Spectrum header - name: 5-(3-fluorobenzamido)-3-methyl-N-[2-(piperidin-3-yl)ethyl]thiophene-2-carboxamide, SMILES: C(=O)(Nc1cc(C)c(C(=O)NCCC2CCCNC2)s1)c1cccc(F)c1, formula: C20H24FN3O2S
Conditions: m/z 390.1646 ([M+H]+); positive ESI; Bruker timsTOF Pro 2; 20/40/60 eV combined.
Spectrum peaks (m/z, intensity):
Peak m/z | 262.034 | 123.025 | 390.165 | 95.030 | 155.119 | 112.113 | 129.139 | 141.001
Relative intensity | 100 | 90 | 72 | 19 | 13 | 11 | 9 | 2
ion | C13H9FNO2S+ | C7H4FO+ | C20H25FN3O2S+ | C6H4F+ | C8H15N2O+ | C7H14N+ | C7H17N2+ | -
Ion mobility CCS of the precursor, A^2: 204.9
